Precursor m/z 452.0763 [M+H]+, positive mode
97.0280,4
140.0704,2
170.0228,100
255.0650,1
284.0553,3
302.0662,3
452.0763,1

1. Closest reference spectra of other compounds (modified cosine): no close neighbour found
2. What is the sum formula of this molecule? C13H18ClN7O7S
3. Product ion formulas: 170.0228 C5H5ClN5+; 97.0280 C5H5O2+
4. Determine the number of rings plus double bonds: 8
5. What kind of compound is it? Purine nucleosides
6. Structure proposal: CC(N)C(=O)NS(=O)(=O)OCC1OC(n2cnc3c(N)nc(Cl)nc32)C(O)C1O
7. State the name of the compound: Ascamycin
8. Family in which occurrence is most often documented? Streptomycetaceae
9. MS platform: Orbitrap ID-X
10. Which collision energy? NCE 20%
